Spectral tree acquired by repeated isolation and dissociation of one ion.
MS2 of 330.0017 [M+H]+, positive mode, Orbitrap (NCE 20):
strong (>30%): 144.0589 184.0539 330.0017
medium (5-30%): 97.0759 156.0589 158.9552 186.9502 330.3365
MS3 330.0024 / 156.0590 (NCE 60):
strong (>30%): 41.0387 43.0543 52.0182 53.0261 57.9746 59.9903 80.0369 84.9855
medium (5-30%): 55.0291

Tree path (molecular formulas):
C10H13BrN5OS+, minus C4H3BrN2O gives C6H10N3S+
{"formula": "C10H12BrN5OS", "smiles": "n1nc(C(C)C)sc1NC(=O)Cn1cc(Br)cn1"}
